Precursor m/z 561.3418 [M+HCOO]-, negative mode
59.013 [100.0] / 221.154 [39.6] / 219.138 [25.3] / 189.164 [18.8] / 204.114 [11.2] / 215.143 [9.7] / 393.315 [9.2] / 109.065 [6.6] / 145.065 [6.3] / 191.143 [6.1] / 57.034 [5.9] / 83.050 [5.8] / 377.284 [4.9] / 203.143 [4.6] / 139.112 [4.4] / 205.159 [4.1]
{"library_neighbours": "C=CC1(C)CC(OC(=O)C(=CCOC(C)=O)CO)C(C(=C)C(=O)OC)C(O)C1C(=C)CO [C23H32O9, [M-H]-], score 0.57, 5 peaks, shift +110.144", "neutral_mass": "516.3451", "formula": "C31H48O6", "diagnostic_ions": "59.013 = acetate or sugar cross-ring ion", "class": "Lipids and lipid-like molecules > Steroids and steroid derivatives > Steroid esters", "np_class": "Terpenoids; Triterpenoids", "name": "fusidic acid", "smiles": "CC(=O)OC1CC2(C)C(CC(O)C3C4(C)CCC(O)C(C)C4CCC32C)C1=C(CCC=C(C)C)C(=O)O", "reported_from": "Escherichia coli", "instrument": "Orbitrap ID-X", "collision_energy": "NCE 60"}
